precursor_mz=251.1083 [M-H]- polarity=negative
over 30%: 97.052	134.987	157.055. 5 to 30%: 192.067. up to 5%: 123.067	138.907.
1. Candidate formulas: C10H16N6S (-0.6 ppm), C9H18ClFN4O (+1.0 ppm), C8H18FN4O2P (+1.7 ppm), C17H16O2 (+2.2 ppm); 9 CHNOPSFCl formulas within 5 ppm
2. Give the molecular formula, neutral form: C10H16N6S
3. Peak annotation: 157.055 C5H9N4S-, 97.052 C3H5N4-
4. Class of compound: Organoheterocyclic compounds > Azoles > Imidazoles
5. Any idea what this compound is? cimetidine
6. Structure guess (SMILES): CN=C(NC#N)NCCSCc1nc[nH]c1C
7. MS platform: Orbitrap ID-X
8. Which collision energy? 20% (normalized)
